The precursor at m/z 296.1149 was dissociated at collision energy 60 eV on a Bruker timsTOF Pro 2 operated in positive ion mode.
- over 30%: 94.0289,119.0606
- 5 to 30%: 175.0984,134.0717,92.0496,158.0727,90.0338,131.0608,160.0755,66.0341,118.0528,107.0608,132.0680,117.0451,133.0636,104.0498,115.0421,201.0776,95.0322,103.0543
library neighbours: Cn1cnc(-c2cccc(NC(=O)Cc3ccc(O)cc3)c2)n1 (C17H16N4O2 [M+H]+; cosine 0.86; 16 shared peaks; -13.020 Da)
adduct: [M+H]+
neutral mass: 295.1069
formula: C15H13N5O2
smiles: Cn1cnc(-c2cccc(NC(=O)c3ncccc3O)c2)n1
